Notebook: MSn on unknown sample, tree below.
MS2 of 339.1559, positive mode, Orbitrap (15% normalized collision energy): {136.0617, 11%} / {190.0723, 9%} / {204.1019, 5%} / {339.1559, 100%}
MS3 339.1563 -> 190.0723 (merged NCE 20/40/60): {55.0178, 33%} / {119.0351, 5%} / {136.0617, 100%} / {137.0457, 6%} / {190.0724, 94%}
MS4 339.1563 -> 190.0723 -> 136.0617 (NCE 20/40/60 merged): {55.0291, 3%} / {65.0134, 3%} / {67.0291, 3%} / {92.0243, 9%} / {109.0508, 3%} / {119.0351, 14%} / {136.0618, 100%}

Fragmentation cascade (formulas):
C17H19N6O2+ -(C9H11NO)-> C8H8N5O+ -(C3H2O)-> C5H6N5+
1. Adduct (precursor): [M+H]+
2. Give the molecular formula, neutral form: C17H18N6O2
3. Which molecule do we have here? 3-(6-amino-9H-purin-9-yl)-N-(3,4-dihydro-2H-1-benzopyran-3-yl)propanamide
4. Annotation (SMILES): Nc1ncnc2c1ncn2CCC(=O)NC1COc2ccccc2C1
